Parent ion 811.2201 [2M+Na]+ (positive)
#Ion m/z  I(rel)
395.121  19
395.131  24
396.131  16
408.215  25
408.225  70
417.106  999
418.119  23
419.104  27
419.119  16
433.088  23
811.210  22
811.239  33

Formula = C21H18N2O6
Precursor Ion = C42H36N4NaO12+
Rdbe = 14
Instrument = Bruker timsTOF Pro 2
Collision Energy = 20 eV
Ccs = 273.5
